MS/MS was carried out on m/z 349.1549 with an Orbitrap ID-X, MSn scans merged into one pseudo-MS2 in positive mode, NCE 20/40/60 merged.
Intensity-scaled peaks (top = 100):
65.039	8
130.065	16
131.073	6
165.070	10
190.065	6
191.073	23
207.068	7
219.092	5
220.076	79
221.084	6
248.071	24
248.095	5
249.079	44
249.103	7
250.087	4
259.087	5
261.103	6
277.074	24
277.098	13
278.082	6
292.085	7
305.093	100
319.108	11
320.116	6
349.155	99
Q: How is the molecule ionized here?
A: [M+H]+
Q: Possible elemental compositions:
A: C21H20N2O3 (+0.7 ppm), C9H23F2N6O4P (-2.9 ppm), C11H26F2N4O2S2 (+3.2 ppm), C12H26ClFN2O6 (+3.7 ppm), C11H21FN8O2S (-4.6 ppm); 33 CHNOPSFCl formulas within 5 ppm
Q: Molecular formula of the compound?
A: C21H20N2O3
Q: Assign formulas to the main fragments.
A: 305.093 C18H13N2O3+, 249.079 C16H11NO2+, 220.076 C15H10NO+
Q: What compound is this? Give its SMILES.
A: o1c(=O)c(-c2nc3ccccc3o2)cc2cc(C)c(N(CC)CC)cc12
Q: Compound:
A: EMI56
